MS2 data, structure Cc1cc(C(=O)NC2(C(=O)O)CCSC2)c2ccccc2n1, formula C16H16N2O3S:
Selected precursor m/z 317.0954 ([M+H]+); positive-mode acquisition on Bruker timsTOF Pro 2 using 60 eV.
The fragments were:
142.066 129 C10H8N+
143.074 999 C10H9N+
157.089 166
158.097 196
159.093 135 C10H11N2+
170.097 178
187.088 144 C11H11N2O+
CCS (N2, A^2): 176.1
